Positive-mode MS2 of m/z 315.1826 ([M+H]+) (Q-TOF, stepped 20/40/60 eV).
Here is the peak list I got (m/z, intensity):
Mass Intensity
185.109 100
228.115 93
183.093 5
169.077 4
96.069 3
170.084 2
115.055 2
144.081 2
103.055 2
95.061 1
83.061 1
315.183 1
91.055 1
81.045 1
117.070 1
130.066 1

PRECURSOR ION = C17H23N4O2+
FRAGMENTS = 228.115 C13H14N3O+; 185.109 C12H13N2+; 183.093 C12H11N2+
FORMULA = C17H22N4O2
GROUPS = urea; benzene ring; morpholine; imidazole
SMILES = Cn1ccnc1CC(NC(=O)N1CCOCC1)c1ccccc1
